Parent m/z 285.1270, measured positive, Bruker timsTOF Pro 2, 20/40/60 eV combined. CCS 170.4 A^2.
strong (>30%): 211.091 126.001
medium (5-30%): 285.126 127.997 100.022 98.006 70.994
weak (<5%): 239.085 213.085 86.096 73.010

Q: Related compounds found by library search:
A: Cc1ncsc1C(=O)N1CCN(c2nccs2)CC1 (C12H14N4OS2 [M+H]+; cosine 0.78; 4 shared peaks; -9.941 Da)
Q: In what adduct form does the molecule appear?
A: [M+H]+
Q: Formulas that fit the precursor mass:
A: C13H20N2O3S (+0.9 ppm), C12H22ClFO4 (+2.3 ppm), C13H20F4S (-8.7 ppm); 32 CHNOPSFCl formulas within 10 ppm
Q: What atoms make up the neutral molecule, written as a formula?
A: C13H20N2O3S
Q: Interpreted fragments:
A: 239.085 C11H15N2O2S+, 211.091 C10H15N2OS+, 126.001 C5H4NOS+, 100.022 C4H6NS+, 98.006 C4H4NS+
Q: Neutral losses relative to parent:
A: C2H6O (ethanol) to 239.085
Q: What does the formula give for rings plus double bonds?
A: 5
Q: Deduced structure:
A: c1(C)ncsc1C(=O)NC(C)(C(=O)OCC)C(C)C
